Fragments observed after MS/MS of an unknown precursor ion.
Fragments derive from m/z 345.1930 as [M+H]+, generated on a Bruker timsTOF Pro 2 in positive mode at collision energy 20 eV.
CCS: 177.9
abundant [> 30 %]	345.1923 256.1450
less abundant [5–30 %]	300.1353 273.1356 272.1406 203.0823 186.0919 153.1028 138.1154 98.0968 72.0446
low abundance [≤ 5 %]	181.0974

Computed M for [M+H]+: 345.1930 - 1.0073 = 344.1857
A 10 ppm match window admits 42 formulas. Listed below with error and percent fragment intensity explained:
C10H26ClFN8O2 +1.7 ppm, 95%
C9H26FN8O3P +2.2 ppm, 95%
C18H24N4O3 +2.6 ppm, 100%
C10H28N6O5S +4.5 ppm, 91%
C13H25ClN8O +5.1 ppm, 95%
Looks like C18H24N4O3 is the answer: fragments fit, +2.6 ppm, RDBE 9.
The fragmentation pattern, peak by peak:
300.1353 C16H18N3O3+, loss of dimethylamine or ethylamine (C2H7N)
273.1356 C14H17N4O2+, loss of C4H8O
256.1450 C15H18N3O+, loss of C3H7NO2
203.0823 C11H11N2O2+, loss of C7H14N2O
72.0446 C3H6NO+, loss of C15H19N3O2
Candidate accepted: CN(C)C(=O)N1CCN(C(=O)COc2ccc(C#N)cc2)C(C)(C)C1, C18H24N4O3.
